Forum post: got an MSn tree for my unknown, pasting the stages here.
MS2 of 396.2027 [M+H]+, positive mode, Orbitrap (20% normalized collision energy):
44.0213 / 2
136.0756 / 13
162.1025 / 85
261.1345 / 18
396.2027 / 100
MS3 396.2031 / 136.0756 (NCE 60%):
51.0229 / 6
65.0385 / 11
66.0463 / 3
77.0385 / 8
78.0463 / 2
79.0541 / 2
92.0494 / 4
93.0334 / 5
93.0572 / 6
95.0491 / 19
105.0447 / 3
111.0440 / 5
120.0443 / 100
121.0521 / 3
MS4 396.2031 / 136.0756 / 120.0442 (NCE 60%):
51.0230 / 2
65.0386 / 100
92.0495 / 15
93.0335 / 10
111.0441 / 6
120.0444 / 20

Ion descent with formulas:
C21H26N5O3+, minus C13H16N4O2 gives C8H10NO+, minus CH4 gives C7H6NO+
FORMULA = C21H25N5O3
SMILES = COc1ccccc1N1CC(C(=O)NC2CCCN(c3ncccn3)C2)CC1=O
